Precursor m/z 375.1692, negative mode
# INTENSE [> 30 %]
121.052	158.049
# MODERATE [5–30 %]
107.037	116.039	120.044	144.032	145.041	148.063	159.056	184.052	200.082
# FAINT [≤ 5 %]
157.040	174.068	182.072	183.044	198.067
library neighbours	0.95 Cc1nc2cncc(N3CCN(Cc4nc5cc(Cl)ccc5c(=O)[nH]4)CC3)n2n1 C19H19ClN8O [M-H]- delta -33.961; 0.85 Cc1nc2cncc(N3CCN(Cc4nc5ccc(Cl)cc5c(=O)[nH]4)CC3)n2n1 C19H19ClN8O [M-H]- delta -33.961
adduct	[M-H]-
candidate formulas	C19H20N8O (+1.2 ppm), C24H22F2N2 (+3.6 ppm), C19H28F3O2P (-3.8 ppm), C20H31Cl2FO (+7.6 ppm); 78 CHNOPSFCl formulas within 10 ppm
formula	C19H20N8O
fragments	184.052 C10H6N3O-; 158.049 C7H4N5-; 121.052 C5H5N4-
groups	tertiary amine, benzene ring, piperazine, pyrimidine
name	2-[(4-{2-methyl-[1,2,4]triazolo[1,5-a]pyrazin-5-yl}piperazin-1-yl)methyl]-3,4-dihydroquinazolin-4-one
smiles	Cc1nc2cncc(N3CCN(Cc4nc5ccccc5c(=O)[nH]4)CC3)n2n1
instrument	Bruker timsTOF Pro 2
collision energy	60 eV
ccs	198.8
